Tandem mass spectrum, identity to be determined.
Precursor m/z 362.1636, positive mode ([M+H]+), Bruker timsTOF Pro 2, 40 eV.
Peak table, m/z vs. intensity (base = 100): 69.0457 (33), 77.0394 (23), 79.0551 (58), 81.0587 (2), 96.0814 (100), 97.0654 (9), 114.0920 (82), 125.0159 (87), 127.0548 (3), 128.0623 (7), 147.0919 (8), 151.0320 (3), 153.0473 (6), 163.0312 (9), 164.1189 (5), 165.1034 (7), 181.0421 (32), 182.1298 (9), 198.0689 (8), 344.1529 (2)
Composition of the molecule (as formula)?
C19H24ClN3O2
Groups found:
amide; alcohol; benzene ring; pyrazole; aryl chloride
Write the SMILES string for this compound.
O=C(CCCc1ccccc1Cl)NC1CC(Cn2cccn2)CC1O
